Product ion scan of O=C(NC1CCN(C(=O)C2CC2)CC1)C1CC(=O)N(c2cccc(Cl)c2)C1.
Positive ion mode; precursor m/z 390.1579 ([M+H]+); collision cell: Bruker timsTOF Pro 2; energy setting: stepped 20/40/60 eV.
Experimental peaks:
strong (>30%): 84.0810 [C5H10N+] 322.1320 [C16H21ClN3O2+] 390.1585 [C20H25ClN3O3+]
medium (5-30%): 69.0339 [C4H5O+] 140.0267 [C7H7ClN+] 152.1073 [C9H14NO+] 183.1134 [C9H15N2O2+]
weak (<5%): 166.0861 [C9H12NO2+] 313.0509
Ion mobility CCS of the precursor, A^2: 183.4
